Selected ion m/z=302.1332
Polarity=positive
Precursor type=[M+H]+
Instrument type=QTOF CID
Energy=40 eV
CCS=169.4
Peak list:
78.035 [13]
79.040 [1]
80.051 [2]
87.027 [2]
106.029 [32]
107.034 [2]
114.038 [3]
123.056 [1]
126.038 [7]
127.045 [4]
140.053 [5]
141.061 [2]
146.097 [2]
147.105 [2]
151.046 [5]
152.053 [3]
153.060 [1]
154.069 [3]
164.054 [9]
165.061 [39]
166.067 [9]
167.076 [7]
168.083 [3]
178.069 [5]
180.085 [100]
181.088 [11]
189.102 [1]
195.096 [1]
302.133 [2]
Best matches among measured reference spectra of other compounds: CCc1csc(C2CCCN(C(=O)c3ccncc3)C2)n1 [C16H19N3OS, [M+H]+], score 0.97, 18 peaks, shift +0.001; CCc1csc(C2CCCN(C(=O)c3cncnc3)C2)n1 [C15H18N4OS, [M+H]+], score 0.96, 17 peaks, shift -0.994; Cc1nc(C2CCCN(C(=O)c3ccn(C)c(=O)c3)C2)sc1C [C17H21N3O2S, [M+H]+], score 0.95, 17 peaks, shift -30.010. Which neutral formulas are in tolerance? C16H19N3OS (+3.5 ppm), C14H21FNO3P (+5.4 ppm), C18H17F2NO (-6.3 ppm), C11H19F4N3S (+7.8 ppm); 31 CHNOPSFCl formulas within 10 ppm. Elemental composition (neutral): C16H19N3OS. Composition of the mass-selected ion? C16H20N3OS+. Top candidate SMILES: Cc1nc(C2CCCN(C(=O)c3ccncc3)C2)sc1C.
